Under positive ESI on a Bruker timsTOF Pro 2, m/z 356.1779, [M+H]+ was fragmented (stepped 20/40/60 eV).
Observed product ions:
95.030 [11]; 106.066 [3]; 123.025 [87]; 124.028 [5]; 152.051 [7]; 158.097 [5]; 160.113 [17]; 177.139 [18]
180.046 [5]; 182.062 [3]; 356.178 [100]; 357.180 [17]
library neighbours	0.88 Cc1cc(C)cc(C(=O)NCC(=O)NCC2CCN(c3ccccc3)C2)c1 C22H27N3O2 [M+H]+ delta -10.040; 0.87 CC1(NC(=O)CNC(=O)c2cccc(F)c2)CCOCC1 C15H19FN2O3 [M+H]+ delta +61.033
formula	C20H22FN3O2
precursor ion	C20H23FN3O2+
smiles	C1(CNC(=O)CNC(=O)c2ccccc2F)CCN(c2ccccc2)C1
